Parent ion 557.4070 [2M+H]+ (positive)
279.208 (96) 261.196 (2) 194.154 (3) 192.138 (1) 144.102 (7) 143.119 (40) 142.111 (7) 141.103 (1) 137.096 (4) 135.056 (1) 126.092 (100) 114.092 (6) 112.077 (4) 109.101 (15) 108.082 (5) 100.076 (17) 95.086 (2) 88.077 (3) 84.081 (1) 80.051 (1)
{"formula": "C16H26N2O2", "precursor_ion": "C32H53N4O4+", "fragments": "279.208 C16H27N2O2+; 143.119 C7H15N2O+; 126.092 C7H12NO+; 109.101 C8H13+; 100.076 C5H10NO+", "rdbe": "5", "name": "2-{bicyclo[2.2.1]heptan-2-yl}-1-{3-[(3R)-3-hydroxypyrrolidin-1-yl]azetidin-1-yl}ethan-1-one", "smiles": "O=C(CC1CC2CCC1C2)N1CC(N2CCC(O)C2)C1", "instrument": "Bruker timsTOF Pro 2", "collision_energy": "60 eV", "ccs": "239.5"}
